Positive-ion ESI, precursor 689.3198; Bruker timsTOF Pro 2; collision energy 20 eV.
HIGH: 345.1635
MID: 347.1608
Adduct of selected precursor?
[2M+H]+
Candidate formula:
C19H24N2O2S
